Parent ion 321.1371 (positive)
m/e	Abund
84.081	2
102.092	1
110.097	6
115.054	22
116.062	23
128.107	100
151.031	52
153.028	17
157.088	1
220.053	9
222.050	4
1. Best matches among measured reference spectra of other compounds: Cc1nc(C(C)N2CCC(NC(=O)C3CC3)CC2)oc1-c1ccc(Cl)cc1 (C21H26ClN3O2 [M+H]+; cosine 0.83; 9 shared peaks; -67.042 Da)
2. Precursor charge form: [M+H]+
3. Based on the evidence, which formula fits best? C17H21ClN2O2
4. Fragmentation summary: 220.053 C12H11ClNO+, 128.107 C7H14NO+, 110.097 C7H12N+
5. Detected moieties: alcohol, tertiary amine, benzene ring, pyrrolidine, aryl chloride
6. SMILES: Cc1nc(C(C)N2CC(C)C(O)C2)oc1-c1ccc(Cl)cc1
7. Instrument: Bruker timsTOF Pro 2
8. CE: 40 eV
9. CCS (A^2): 182.7
